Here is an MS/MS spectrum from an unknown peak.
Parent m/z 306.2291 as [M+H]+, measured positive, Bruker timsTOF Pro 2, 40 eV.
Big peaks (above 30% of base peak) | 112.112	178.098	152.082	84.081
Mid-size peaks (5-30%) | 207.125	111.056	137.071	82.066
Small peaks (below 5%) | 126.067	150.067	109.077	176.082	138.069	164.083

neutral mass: 305.2216
fragments: 207.125 C10H15N4O+, 178.098 C9H12N3O+, 152.082 C7H10N3O+, 137.071 C7H9N2O+, 112.112 C7H14N+, 111.056 C5H7N2O+, 84.081 C5H10N+, 82.066 C5H8N+
formula: C16H27N5O
rdbe: 6
groups: methoxy; tertiary amine; aniline nitrogen; piperazine; pyrrolidine; pyrimidine
smiles: n1cnc(OC)cc1N1CCN(CCC2CCCN2C)CC1
